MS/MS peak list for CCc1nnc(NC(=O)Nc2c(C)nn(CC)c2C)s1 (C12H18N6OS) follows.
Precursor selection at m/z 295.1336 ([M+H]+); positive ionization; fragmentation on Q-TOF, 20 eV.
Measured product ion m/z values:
130.044 13 C4H8N3S+
140.119 40 C7H14N3+
166.098 100 C8H12N3O+
295.134 11 C12H19N6OS+
